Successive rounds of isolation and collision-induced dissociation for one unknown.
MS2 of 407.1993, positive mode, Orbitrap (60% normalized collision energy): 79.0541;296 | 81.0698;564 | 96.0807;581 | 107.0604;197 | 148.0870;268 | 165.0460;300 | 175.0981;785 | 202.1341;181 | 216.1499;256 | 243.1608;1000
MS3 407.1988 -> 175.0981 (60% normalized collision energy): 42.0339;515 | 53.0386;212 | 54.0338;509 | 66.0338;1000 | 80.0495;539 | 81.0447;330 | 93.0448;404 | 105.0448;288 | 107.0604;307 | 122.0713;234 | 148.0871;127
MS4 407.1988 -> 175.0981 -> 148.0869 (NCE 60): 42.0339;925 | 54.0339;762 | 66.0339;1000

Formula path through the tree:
C22H24FN6O+ -(C13H13FN2O)-> C9H11N4+ -(CHN)-> C8H10N3+
Q: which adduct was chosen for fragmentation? [M+H]+. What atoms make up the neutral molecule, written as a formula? C22H23FN6O. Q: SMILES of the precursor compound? Cc1cc(N2CCC(Cn3cnc4cc(F)ccc4c3=O)CC2)n2nc(C)cc2n1.
